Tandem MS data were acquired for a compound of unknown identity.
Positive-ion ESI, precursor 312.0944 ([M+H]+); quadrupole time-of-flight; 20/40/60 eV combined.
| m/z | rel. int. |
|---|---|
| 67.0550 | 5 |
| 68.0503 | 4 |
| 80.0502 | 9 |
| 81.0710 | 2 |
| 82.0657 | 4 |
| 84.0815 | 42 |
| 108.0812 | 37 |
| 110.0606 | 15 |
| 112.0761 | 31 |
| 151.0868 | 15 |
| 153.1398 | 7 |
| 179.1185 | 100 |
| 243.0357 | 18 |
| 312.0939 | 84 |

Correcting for [M+H]+, the parent compound comes out at 312.0944 - 1.0073 = 311.0871 Da.
52 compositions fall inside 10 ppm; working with C14H18ClN3OS (+3.9 ppm; RDBE 7).
Given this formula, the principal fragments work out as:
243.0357 C10H12ClN2OS+, loss of C4H7N
179.1185 C10H15N2O+, loss of C4H4ClNS
153.1398 C9H17N2+, loss of C5H2ClNOS
151.0868 C8H11N2O+, loss of C6H8ClNS
112.0761 C6H10NO+, loss of C8H9ClN2S
110.0606 C6H8NO+, loss of C8H11ClN2S
108.0812 C7H10N+, loss of C7H9ClN2OS
84.0815 C5H10N+, loss of C9H9ClN2OS; tetrahydropyridinium (piperidine type)
80.0502 C5H6N+, loss of C9H13ClN2OS
Parts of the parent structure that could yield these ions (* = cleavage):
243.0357 *C1CCN(C(=O)Nc2ccsc2Cl)CC1
179.1185 *C(=O)N1CCC(N2CC=CC2)CC1
153.1398 *N1CCC(N2CC=CC2)CC1
112.0761 *C(=O)N1CCC(*)CC1
The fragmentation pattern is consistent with O=C(Nc1ccsc1Cl)N1CCC(N2CC=CC2)CC1, formula C14H18ClN3OS.
